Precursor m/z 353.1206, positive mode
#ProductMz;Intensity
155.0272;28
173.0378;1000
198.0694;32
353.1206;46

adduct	[M+H]+
neutral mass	352.1140
formula	C14H20N6OS2
smiles	CCNc1nc(C(=O)N2CCN(c3nc(CC)ns3)CC2)cs1
instrument	Orbitrap ID-X
collision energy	NCE 30
